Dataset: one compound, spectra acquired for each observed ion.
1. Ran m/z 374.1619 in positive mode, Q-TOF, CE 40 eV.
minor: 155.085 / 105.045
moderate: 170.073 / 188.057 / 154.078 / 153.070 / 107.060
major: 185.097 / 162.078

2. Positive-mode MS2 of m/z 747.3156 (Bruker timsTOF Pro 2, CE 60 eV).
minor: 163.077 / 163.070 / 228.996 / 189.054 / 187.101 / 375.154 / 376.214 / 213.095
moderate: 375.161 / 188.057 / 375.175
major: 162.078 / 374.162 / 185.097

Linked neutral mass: 373.1546 from 374.1619 as [M+H]+, 373.1542 from 747.3156 as [2M+H]+
1. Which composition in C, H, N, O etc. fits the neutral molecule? C21H19N5O2
2. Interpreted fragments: from the [2M+H]+ precursor, 374.162 C21H20N5O2+; 188.057 C8H6N5O+; 185.097 C13H13O+; 162.078 C7H8N5+
3. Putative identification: (2S)-2-(6-methoxynaphthalen-2-yl)-N-[5-(pyridin-2-yl)-4H-1,2,4-triazol-3-yl]propanamide
4. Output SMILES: COc1ccc2cc(C(C)C(=O)Nc3nnc(-c4ccccn4)[nH]3)ccc2c1
